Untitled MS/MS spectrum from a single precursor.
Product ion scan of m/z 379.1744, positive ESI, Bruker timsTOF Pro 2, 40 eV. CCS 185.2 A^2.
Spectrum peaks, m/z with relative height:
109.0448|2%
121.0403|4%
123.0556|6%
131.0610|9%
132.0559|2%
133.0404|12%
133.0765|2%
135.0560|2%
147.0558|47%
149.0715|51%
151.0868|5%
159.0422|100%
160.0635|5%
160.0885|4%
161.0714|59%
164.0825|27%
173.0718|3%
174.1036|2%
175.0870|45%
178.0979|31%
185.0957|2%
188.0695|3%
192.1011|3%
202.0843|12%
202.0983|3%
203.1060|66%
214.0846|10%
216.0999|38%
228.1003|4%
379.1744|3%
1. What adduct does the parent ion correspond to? [M+H]+
2. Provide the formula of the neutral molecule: C19H21F3N4O
3. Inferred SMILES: NC(=O)c1cccnc1N1CCCN(Cc2ccc(C(F)(F)F)cc2)CC1
